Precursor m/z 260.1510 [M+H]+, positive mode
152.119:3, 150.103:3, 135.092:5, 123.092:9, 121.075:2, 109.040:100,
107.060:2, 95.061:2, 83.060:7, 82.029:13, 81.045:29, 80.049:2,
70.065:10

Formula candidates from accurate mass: C13H17N5O (+1.6 ppm), C10H18FN5O2 (-2.8 ppm), C13H25NS2 (+3.4 ppm), C8H17F4N5 (+6.6 ppm); 8 CHNOPSFCl formulas within 10 ppm. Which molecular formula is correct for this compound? C13H17N5O. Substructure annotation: amide; piperidine; pyrazole. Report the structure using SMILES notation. Cc1[nH]ncc1C(=O)N1CCCC(c2ccn[nH]2)C1. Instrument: Bruker timsTOF Pro 2. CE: 60 eV. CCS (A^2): 156.8.
